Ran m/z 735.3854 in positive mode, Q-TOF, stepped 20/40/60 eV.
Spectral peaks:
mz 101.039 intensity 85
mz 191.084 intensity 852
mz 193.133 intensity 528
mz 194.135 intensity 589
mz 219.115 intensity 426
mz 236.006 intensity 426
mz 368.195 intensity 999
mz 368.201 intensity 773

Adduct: [2M+H]+
Neutral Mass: 367.1896
Formula: C21H25N3O3
Precursor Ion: C42H51N6O6+
Smiles: O=C(NCCc1cccc(C(=O)N(C)C)c1)NC1c2ccccc2CC1O
